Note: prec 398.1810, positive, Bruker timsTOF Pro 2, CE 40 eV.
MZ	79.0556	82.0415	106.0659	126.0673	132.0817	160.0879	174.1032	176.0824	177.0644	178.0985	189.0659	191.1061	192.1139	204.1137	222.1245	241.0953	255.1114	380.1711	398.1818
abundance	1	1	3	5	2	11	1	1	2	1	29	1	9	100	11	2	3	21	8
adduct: [M+H]+
candidate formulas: C13H28N5O7P (+2.7 ppm), C18H22F3N5O2 (+2.9 ppm), C11H25FN9O4P (-3.5 ppm), C13H23ClF3N9 (+5.1 ppm), C16H31NO8S (-8.3 ppm); 88 CHNOPSFCl formulas within 10 ppm
formula: C18H22F3N5O2
fragments: 380.1711 C18H21F3N5O+; 222.1245 C11H16N3O2+; 189.0659 C10H9N2O2+
groups: alcohol; pyridine; trifluoromethyl
smiles: Cc1cc(C(F)(F)F)cc(NCC2CC(c3nnc4n3CCOC4)CC2O)n1
